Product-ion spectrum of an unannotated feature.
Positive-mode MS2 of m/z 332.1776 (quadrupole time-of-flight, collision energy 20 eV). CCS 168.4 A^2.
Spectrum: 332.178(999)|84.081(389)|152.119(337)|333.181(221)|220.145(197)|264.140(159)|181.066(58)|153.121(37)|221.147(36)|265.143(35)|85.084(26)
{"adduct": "[M+H]+", "fragments": "264.140 C15H19FNO2+, 181.066 C10H10FO2+, 84.081 C5H10N+", "formula": "C18H22FN3O2", "rdbe": "9", "smiles": "O=C(CCCOc1ccccc1F)N1CCCC(n2cccn2)C1"}
